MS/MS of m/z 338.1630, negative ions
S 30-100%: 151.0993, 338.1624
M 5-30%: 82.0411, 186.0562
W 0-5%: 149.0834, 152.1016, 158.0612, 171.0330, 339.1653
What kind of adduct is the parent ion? [M-H]-
Candidate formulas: C10H23ClFN9O (+1.4 ppm), C18H21N5O2 (+2.2 ppm), C10H22F5N5O2 (+2.7 ppm), C13H22ClN9 (+4.7 ppm), C13H19F2N9 (-8.5 ppm); 33 CHNOPSFCl formulas within 10 ppm
Formula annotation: C18H21N5O2
What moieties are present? amide; methoxy; benzene ring; indole; piperidine
Please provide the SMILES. COc1cccc2[nH]cc(CC(=O)N3CCCC(c4nnc[nH]4)C3)c12
Q: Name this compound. 2-(4-methoxy-1H-indol-3-yl)-1-[3-(4H-1,2,4-triazol-3-yl)piperidin-1-yl]ethan-1-one
MS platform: Bruker timsTOF Pro 2
Which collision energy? stepped 20/40/60 eV
Collision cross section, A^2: 172.6
